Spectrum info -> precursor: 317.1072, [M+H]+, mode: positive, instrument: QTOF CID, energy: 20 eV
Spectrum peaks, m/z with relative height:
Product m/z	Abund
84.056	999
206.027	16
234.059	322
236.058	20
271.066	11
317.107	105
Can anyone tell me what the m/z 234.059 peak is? C12H12NO2S+
From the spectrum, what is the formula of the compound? C15H16N4O2S
Elucidated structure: C(=O)(OCC)c1cc2cc(NCc3nncn3C)ccc2s1
